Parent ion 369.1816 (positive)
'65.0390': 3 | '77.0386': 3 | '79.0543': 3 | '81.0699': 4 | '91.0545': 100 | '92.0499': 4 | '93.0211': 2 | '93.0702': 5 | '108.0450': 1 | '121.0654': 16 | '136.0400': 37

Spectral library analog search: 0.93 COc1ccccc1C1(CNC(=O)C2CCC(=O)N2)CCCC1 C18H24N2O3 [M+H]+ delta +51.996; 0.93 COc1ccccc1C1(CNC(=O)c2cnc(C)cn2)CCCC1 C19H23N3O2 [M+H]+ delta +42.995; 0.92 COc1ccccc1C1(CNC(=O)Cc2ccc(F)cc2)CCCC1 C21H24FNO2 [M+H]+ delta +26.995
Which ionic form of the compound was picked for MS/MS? [M+H]+
Give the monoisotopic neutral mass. 368.1736
Which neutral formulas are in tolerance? C21H24N2O4 (+1.9 ppm), C19H21FN6O (-4.8 ppm), C17H30ClFO5 (-6.1 ppm), C18H28N2O4S (-7.2 ppm), C9H21F5N8O2 (+9.7 ppm); 69 CHNOPSFCl formulas within 10 ppm
Elemental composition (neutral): C21H24N2O4
Annotated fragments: 136.0400 C7H6NO2+; 121.0654 C8H9O+; 93.0702 C7H9+; 92.0499 C6H6N+; 91.0545 C7H7+
Peaks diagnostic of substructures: 77.0386 = phenyl
Annotated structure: COC(=O)c1ccc(C(=O)NCC2(c3ccccc3OC)CCCC2)nc1
MS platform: Bruker timsTOF Pro 2
Which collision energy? 60 eV
CCS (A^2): 191.2
